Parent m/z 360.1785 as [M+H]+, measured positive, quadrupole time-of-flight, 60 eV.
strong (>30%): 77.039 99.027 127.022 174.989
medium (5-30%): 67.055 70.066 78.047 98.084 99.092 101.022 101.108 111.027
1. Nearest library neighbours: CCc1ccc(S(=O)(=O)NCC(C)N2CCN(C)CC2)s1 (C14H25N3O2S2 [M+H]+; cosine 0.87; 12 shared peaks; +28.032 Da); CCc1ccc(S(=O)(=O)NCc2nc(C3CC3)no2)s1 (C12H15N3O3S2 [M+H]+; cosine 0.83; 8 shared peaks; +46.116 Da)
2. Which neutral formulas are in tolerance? C11H24F3N7OS (-0.8 ppm), C16H29N3O2S2 (+3.1 ppm), C10H26ClN7O5 (+7.9 ppm); 56 CHNOPSFCl formulas within 10 ppm
3. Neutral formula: C16H29N3O2S2
4. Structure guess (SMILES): CCc1ccc(S(=O)(=O)NCC(C(C)C)N2CCN(C)CC2)s1
